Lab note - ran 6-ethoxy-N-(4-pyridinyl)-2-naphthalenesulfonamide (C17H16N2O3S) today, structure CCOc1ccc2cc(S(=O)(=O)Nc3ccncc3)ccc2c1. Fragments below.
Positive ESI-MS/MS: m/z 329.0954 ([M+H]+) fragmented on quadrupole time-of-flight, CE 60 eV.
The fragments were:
strong (>30%): 115.0542 [C9H7+] 131.0494 143.0493 [C10H7O+]
medium (5-30%): 67.0414 94.0522 [C5H6N2+] 142.0416 [C10H6O+] 159.0444 171.0813 [C12H11O+]
Ion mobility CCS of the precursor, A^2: 184.8
